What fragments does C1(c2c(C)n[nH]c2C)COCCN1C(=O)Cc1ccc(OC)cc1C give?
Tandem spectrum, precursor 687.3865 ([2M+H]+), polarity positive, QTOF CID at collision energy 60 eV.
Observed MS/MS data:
tall (30-100%):
86.0604 [C4H8NO+], 135.0818 [C9H11O+], 206.1179 [C12H16NO2+], 344.1975 [C19H26N3O3+]
medium (5-30%):
97.0776 [C5H9N2+], 139.0881 [C7H11N2O+], 182.1289 [C9H16N3O+], 248.1291 [C14H18NO3+]
short (0-5%):
207.1119 [C11H15N2O2+]
